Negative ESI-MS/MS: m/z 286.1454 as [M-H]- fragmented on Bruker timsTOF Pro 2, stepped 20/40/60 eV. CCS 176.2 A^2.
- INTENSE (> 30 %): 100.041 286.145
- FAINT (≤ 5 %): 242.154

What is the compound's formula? C17H21NO3. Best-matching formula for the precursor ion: C17H20NO3-. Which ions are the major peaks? 100.041 C4H6NO2-. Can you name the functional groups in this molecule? carboxylic acid; amide; benzene ring. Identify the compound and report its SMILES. CC1(C)CCC(C(=O)NC2(C(=O)O)CC2)c2ccccc21.
